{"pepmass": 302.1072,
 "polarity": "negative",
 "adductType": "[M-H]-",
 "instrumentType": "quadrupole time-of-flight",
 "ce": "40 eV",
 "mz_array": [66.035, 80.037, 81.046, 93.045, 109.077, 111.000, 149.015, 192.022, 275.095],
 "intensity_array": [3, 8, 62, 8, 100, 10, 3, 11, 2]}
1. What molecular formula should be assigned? C16H18ClN3O
2. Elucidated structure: CCCc1cc(C(=O)NC2CC2c2ccc(Cl)cc2)[nH]n1
